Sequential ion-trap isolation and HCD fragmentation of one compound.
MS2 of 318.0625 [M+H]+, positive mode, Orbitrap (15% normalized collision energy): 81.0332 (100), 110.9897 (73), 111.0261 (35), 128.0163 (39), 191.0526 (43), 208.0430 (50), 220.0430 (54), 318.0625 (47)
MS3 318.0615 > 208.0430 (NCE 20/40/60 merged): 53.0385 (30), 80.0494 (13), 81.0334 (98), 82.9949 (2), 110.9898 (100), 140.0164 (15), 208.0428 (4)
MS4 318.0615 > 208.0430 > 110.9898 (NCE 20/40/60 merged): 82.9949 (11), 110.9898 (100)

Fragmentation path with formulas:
C16H16NO2S2+ -(C6H6S)-> C10H10NO2S+ -(C5H7NO)-> C5H3OS+
{"formula": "C16H15NO2S2", "smiles": "O=C(c1cccs1)N(CCc1cccs1)Cc1ccoc1"}
